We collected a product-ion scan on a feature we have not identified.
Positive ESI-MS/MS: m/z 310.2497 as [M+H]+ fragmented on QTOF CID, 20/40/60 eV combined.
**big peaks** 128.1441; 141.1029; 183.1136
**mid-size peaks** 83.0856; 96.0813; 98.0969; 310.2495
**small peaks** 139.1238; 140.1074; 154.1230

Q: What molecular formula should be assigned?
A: C17H31N3O2
Q: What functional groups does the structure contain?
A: amide; urea; piperidine
Q: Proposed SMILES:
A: CCN(C(=O)NCC1CCCN(C(C)=O)C1)C1CC(C)(C)C1
